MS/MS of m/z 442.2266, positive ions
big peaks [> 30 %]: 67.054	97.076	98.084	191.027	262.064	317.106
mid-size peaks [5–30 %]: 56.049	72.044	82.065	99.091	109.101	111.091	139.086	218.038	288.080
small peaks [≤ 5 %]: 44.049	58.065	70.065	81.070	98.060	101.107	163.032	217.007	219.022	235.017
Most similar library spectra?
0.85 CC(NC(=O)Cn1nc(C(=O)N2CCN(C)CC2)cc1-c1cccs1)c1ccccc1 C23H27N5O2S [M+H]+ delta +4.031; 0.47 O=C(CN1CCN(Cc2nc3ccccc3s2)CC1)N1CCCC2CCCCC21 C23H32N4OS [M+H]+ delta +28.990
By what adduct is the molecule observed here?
[M+H]+
Formula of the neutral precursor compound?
C23H31N5O2S
Putative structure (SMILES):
c1(-c2cccs2)cc(C(=O)N2CCN(C)CC2)nn1CC(=O)NCCC1=CCCCC1
Which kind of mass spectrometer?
Orbitrap ID-X
Which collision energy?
NCE 60%
